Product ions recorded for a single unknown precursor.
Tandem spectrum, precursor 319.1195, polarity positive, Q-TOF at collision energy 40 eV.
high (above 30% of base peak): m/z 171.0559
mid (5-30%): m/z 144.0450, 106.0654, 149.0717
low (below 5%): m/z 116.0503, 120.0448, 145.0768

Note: [M+H]+ assumed; M = 319.1195 - 1.0073 = 318.1122 Da.
formula_candidates=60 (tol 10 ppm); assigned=C18H14N4O2; error=+1.7 ppm; rdbe=14
Identify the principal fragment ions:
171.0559 C10H7N2O+, loss of C8H8N2O
149.0717 C8H9N2O+, loss of C10H6N2O
144.0450 C9H6NO+, loss of C9H9N3O
120.0448 C7H6NO+, loss of C11H9N3O
116.0503 C8H6N+, loss of C10H9N3O2
106.0654 C7H8N+, loss of C11H7N3O2
Fragment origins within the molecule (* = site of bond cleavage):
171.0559 *C(=O)c1c[nH]nc1-c1ccccc1
149.0717 *Nc1ccc2c(c1)C(=O)NC2
Formula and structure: C18H14N4O2; O=C1NCc2ccc(NC(=O)c3c[nH]nc3-c3ccccc3)cc21
